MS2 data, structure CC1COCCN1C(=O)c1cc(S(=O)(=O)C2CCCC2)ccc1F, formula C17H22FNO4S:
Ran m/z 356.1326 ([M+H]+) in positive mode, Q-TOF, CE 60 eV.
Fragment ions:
Ion m/z: 186.9865; 165.0593; 138.0115; 122.0164; 94.0217
int: 20; 7; 2; 100; 30
label: C7H4FO3S+; -; -; C7H3FO+; C6H3F+
Collision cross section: 185.1
